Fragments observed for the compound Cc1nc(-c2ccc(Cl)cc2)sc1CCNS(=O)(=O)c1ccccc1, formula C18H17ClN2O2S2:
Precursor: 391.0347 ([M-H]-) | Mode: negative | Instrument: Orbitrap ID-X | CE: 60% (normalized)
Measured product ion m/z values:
{85.011  12, 92.050  8, 156.012  12 = C6H6NO2S-, 179.981  12, 180.988  65, 186.038  11 = C11H8NS-, 206.991  100, 222.015  69 = C11H9ClNS-}
